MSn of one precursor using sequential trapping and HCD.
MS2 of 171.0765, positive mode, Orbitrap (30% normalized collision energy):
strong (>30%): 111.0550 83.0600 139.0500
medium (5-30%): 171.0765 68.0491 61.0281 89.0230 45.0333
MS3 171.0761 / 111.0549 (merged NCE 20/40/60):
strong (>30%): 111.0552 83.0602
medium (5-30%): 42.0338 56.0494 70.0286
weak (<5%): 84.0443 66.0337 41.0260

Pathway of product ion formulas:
C7H11N2O3+, minus C2H4O2 gives C5H7N2O+
{"adduct": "[M+H]+", "formula": "C7H10N2O3", "smiles": "COC(C(=O)O)c1cnn(C)c1"}
